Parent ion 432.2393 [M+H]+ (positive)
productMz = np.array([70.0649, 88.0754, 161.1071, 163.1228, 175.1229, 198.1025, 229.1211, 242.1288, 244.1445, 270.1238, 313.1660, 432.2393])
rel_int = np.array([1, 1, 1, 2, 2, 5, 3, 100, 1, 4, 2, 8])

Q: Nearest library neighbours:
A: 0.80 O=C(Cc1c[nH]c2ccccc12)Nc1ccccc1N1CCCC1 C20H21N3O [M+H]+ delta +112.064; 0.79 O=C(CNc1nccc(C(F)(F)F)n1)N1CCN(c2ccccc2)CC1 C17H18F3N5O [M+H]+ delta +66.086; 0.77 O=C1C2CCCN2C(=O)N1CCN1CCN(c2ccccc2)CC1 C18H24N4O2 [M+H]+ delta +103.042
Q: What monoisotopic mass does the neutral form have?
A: 431.2321
Q: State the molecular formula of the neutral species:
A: C25H29N5O2
Q: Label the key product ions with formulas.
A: 270.1238 C15H16N3O2+; 242.1288 C14H16N3O+; 198.1025 C12H12N3+
Q: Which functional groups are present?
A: amide, aniline nitrogen, benzene ring, piperazine, morpholine, pyrazole
Q: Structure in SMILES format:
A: O=C(Cn1cc(-c2ccccc2)c(N2CCOCC2)n1)N1CCN(c2ccccc2)CC1
Q: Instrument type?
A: Orbitrap ID-X
Q: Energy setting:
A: 45% (normalized)
